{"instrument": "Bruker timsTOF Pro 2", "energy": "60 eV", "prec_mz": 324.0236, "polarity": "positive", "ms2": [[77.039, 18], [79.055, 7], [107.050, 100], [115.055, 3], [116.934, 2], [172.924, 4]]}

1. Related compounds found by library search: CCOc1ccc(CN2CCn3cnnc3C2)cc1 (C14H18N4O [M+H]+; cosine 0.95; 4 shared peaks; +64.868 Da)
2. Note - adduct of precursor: [M+H]+
3. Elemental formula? C14H14BrNO3
4. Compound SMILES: CC(Cc1ccc(O)cc1)NC(=O)c1coc(Br)c1
